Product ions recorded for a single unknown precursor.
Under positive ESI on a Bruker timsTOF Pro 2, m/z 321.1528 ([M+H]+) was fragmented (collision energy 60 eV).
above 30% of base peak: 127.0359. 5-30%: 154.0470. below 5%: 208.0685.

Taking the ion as [M+H]+, the neutral mass is 321.1528 - 1.0073 = 320.1455 Da.
Mass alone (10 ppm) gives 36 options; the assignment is C16H18F2N4O, error +2.0 ppm, RDBE 9.
Key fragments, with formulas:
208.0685 C10H8F2N3+, loss of C6H11NO
127.0359 C7H5F2+, loss of C9H14N4O
Annotation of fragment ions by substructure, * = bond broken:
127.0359 *Cc1c(F)cccc1F
Candidate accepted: CC(C)C(=O)N1CCn2c(Cc3c(F)cccc3F)nnc2C1, C16H18F2N4O.
